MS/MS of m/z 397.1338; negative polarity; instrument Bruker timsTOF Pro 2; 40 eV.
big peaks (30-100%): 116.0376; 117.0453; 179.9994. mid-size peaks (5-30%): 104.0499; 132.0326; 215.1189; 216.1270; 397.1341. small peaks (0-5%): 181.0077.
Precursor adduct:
[M-H]-
Give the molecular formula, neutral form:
C20H22N4O3S
Translate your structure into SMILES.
Cc1cc(C(=O)NC2CCCC2)ccc1NS(=O)(=O)c1c[nH]c2ncccc12
